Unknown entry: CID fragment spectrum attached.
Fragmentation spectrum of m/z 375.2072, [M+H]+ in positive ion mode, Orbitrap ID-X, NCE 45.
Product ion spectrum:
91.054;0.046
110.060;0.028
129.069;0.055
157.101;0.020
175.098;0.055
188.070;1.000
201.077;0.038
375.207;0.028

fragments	188.070 C11H10NO2+; 129.069 C10H9+; 91.054 C7H7+
formula	C24H26N2O2
smiles	O=C1CCCc2cc(C(=O)N3CC(c4ccccc4)C4CCCC43)ccc2N1
